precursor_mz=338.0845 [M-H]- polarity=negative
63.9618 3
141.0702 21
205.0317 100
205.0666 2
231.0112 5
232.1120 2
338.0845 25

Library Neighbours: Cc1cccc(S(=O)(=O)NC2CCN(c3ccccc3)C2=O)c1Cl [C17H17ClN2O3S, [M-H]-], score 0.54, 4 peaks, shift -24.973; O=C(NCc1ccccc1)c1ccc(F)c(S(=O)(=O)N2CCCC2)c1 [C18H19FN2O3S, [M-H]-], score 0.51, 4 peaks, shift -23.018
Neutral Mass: 339.0929
Formula: C19H17NO3S
Precursor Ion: C19H16NO3S-
Fragments: 231.0112 C12H7O3S-, 205.0317 C11H9O2S-
Smiles: c12ccccc1ccc(S(=O)(=O)CC(=O)Nc1cccc(C)c1)c2
Instrument: Orbitrap ID-X
Collision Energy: 20% (normalized)
